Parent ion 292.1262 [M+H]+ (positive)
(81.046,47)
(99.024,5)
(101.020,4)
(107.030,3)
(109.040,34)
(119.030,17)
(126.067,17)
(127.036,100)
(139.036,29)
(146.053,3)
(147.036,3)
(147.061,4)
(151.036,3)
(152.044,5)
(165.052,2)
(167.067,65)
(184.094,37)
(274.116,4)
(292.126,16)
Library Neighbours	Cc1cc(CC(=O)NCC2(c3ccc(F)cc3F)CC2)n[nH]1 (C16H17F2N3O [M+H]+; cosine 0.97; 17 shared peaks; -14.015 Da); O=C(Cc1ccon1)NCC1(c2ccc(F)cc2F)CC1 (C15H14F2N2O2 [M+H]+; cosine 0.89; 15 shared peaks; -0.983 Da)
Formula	C15H15F2N3O
Rdbe	9
Smiles	O=C(Cc1ccn[nH]1)NCC1(c2ccc(F)cc2F)CC1
Name	N-{[1-(2,4-difluorophenyl)cyclopropyl]methyl}-2-(1H-pyrazol-5-yl)acetamide
Instrument	Bruker timsTOF Pro 2
Collision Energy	20/40/60 eV combined
Ccs	165.9
